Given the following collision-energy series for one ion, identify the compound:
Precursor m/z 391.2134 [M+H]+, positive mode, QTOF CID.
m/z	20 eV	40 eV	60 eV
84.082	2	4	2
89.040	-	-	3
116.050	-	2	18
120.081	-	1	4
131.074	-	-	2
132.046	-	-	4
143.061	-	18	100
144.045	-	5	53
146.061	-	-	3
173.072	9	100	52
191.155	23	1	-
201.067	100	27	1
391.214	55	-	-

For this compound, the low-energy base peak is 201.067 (C11H9N2O2+) and the high-energy base peak is 143.061 (C9H7N2+).
Key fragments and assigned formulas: 201.067 C11H9N2O2+; 191.155 C12H19N2+; 173.072 C10H9N2O+; 144.045 C9H6NO+; 143.061 C9H7N2+; 116.050 C8H6N+
Proposed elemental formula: C23H26N4O2
Proper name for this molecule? 8-methyl-3-(2-{4-[(2-methylphenyl)amino]piperidin-1-yl}-2-oxoethyl)-3,4-dihydroquinazolin-4-one
2D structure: Cc1ccccc1NC1CCN(C(=O)Cn2cnc3c(C)cccc3c2=O)CC1
